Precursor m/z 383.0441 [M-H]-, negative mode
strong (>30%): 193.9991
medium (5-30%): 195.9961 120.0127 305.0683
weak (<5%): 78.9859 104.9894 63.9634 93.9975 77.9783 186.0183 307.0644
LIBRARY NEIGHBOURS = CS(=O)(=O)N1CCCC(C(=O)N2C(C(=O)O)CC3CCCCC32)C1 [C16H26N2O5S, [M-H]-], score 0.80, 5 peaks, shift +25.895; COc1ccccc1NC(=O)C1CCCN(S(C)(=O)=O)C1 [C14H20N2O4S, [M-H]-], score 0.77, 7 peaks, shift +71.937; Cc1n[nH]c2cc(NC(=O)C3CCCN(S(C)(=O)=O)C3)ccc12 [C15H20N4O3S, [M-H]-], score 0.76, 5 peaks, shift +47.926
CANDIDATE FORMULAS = C14H16ClF3N2O3S (-2.2 ppm), C21H12F3O2P (-3.4 ppm), C14H13ClF4N2O4 (+3.6 ppm), C14H16Cl2F6O (+8.2 ppm); 211 CHNOPSFCl formulas within 10 ppm
FORMULA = C14H16ClF3N2O3S
FRAGMENTS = 305.0683 C13H13ClF3N2O-, 193.9991 C7H4ClF3N-, 120.0127 C3H6NO2S-
GROUPS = amide; sulfonamide; benzene ring; piperidine; trifluoromethyl; aryl chloride
SMILES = CS(=O)(=O)N1CCCC(C(=O)Nc2ccc(Cl)c(C(F)(F)F)c2)C1
INSTRUMENT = Bruker timsTOF Pro 2
COLLISION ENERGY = 60 eV
CCS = 180.2
